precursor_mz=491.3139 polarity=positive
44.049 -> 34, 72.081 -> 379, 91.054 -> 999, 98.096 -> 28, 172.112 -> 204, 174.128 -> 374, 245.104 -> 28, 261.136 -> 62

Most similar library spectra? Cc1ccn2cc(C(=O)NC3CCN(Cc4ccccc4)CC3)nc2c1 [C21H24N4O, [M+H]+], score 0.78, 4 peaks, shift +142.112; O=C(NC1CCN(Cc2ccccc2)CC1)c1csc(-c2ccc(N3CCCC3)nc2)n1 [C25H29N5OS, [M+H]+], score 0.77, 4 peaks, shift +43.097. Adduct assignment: [M+H]+. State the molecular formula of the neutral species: C28H38N6O2. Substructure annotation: methoxy; tertiary amine; benzene ring; piperidine; pyrimidine. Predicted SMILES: COc1cc2nc(N3CCCN(C)CC3)nc(NC3CCN(Cc4ccccc4)CC3)c2cc1OC. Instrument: Orbitrap ID-X. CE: NCE 60.
